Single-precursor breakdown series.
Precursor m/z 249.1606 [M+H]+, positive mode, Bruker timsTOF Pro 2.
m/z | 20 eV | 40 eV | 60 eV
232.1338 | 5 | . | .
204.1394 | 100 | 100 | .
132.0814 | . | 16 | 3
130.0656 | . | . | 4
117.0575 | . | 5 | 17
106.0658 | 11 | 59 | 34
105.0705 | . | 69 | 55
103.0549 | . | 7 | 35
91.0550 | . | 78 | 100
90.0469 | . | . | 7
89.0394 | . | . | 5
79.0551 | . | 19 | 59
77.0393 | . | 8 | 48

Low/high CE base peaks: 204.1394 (C13H18NO+) / 91.0550 (C7H7+).
{"fragments": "204.1394 C13H18NO+, 132.0814 C9H10N+, 117.0575 C8H7N+, 106.0658 C7H8N+, 103.0549 C8H7+, 91.0550 C7H7+, 79.0551 C6H7+, 77.0393 C6H5+", "formula": "C14H20N2O2", "smiles": "CCC1CN(C(=O)C(N)c2ccccc2)CCO1"}
